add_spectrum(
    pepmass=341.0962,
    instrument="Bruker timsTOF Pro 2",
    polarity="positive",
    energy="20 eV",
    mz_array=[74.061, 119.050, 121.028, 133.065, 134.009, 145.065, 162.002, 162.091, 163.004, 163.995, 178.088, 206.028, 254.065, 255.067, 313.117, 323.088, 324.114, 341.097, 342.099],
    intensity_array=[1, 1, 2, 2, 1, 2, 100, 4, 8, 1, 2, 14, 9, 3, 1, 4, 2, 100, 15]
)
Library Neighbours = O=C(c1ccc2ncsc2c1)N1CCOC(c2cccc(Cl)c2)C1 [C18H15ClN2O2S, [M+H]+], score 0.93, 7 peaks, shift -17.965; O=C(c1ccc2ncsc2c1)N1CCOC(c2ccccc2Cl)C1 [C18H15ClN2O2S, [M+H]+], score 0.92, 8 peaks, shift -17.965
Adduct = [M+H]+
Candidate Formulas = C10H18ClFN6O2S (+1.4 ppm), C18H16N2O3S (+2.2 ppm), C9H20Cl2F2N4O3 (+2.6 ppm); 97 CHNOPSFCl formulas within 10 ppm
Formula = C18H16N2O3S
Fragments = 323.088 C18H15N2O2S+, 206.028 C10H8NO2S+, 162.091 C10H12NO+, 162.002 C8H4NOS+
Smiles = c1cc(O)cc(C2CN(C(=O)c3ccc4ncsc4c3)CCO2)c1
